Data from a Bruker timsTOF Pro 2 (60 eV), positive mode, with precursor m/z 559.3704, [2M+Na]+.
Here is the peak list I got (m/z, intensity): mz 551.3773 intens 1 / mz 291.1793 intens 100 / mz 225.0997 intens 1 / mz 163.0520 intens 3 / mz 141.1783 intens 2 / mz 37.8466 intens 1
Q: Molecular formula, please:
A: C13H24N4O2
Q: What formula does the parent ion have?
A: C26H48N8NaO4+
Q: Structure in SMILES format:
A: CN(C)C1CCCN(C(=O)CN2CCNCC2=O)C1
